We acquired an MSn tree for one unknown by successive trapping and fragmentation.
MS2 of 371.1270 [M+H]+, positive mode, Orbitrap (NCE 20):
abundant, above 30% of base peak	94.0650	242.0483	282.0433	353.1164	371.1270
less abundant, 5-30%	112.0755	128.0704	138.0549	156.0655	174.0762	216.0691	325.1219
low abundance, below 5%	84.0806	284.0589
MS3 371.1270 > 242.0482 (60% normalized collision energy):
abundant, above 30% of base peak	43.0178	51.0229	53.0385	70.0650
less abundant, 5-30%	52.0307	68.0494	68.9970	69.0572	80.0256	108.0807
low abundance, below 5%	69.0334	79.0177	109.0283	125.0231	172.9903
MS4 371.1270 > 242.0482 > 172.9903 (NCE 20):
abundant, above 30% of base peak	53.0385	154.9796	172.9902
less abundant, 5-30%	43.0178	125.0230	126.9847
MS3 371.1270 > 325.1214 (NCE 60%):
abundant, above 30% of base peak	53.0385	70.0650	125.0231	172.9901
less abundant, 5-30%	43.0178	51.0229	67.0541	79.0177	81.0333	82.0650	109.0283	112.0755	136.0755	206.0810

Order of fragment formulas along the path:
C16H23N2O6S+ -(C6H11NO2)-> C10H12NO4S+ -(C4H7N)-> C6H5O4S+
C16H23N2O6S+ -(CH2O2)-> C15H21N2O4S+
- Which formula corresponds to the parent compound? C16H22N2O6S
- Structure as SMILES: Cc1oc(C(=O)N2CCCC(C(=O)O)C2)cc1S(=O)(=O)N1CCCC1
